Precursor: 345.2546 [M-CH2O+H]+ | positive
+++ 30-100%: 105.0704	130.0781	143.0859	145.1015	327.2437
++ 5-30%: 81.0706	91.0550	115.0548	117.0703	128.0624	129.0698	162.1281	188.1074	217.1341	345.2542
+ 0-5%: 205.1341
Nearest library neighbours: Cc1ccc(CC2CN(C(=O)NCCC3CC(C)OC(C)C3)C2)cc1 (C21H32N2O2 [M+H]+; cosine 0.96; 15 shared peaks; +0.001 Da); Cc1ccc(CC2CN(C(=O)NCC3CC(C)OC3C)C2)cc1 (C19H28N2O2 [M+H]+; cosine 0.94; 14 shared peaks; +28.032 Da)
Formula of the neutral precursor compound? C22H34N2O3
Fragment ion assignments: 327.2437 C21H31N2O+, 145.1015 C11H13+, 143.0859 C11H11+, 130.0781 C10H10+, 105.0704 C8H9+
Compound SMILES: Cc1ccccc1C1(CNC(=O)N2CCC(OCC(C)C)C2)CCOCC1
Which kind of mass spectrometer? Bruker timsTOF Pro 2
Which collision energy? 20/40/60 eV combined
Collision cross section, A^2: 192.8
